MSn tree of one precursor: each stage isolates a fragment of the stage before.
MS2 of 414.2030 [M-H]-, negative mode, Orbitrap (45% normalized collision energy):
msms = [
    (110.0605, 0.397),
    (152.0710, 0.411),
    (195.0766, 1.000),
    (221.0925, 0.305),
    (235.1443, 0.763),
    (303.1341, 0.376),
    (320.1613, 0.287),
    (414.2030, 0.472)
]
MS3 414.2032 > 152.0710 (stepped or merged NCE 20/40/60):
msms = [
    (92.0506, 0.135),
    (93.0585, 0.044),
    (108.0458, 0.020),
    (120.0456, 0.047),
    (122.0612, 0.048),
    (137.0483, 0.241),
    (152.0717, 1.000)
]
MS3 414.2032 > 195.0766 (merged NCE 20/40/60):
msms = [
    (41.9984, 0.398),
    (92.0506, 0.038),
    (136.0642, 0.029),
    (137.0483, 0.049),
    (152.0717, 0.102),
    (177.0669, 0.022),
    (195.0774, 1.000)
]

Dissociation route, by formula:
C22H28N3O5- -(C14H18N2O3)-> C8H10NO2-
C22H28N3O5- -(C13H17NO2)-> C9H11N2O3-
Question: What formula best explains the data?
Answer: C22H29N3O5
Question: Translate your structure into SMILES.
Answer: COC(=O)c1c(C)[nH]c(C(=O)N2CCC(CC(=O)NCc3ccc(C)o3)CC2)c1C
